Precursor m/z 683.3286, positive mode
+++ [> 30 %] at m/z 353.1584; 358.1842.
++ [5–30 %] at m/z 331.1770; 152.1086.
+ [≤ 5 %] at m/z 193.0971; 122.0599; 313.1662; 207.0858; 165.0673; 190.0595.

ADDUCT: [2M+Na]+
FORMULA: C17H22N4O3
FRAGMENTS: 353.1584 C17H22N4NaO3+, 313.1662 C17H21N4O2+, 193.0971 C10H13N2O2+, 122.0599 C7H8NO+
SMILES: n1cccc(OC)c1CNC(=O)c1c2c(nn1C)C(C)OC(C)C2
INSTRUMENT: Bruker timsTOF Pro 2
COLLISION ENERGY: 20/40/60 eV combined
CCS: 258.4
